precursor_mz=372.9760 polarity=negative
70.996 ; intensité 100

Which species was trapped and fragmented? [M-H]-. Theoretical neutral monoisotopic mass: 373.9837. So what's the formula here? C15H11BrN4OS. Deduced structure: Cc1nc(-c2ncccn2)sc1C(=O)Nc1ccc(Br)cc1. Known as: N-(4-bromophenyl)-4-methyl-2-(pyrimidin-2-yl)-1,3-thiazole-5-carboxamide. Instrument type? Bruker timsTOF Pro 2. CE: 60 eV. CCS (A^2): 182.2.
